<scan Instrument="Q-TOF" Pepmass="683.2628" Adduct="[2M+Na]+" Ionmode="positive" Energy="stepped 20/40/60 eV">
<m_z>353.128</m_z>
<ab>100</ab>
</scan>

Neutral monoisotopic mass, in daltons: 330.1380. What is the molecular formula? C18H19FN2O3. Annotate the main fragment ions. 353.128 C18H19FN2NaO3+.
